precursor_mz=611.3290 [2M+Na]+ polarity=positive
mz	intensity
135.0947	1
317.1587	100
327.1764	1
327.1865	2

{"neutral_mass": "294.1692", "formula": "C14H22N4O3", "fragments": "317.1587 C14H22N4NaO3+", "instrument": "Bruker timsTOF Pro 2", "collision_energy": "40 eV", "ccs": "232.6"}
